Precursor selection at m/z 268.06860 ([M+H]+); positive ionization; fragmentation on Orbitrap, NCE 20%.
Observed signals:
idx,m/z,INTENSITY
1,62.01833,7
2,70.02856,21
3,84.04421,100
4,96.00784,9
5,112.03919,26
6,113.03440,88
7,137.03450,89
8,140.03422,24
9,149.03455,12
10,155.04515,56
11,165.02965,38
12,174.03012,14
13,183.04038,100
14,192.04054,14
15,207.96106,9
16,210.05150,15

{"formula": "C9H9N5O5", "fragments": "183.04038 C7H7N2O4+, 165.02965 C7H5N2O3+, 155.04515 C6H7N2O3+, 137.03450 C6H5N2O2+, 113.03440 C4H5N2O2+", "smiles": "[N-]=[N+]=NC1(CO)OC2C(Oc3nc(=O)ccn32)C1O"}
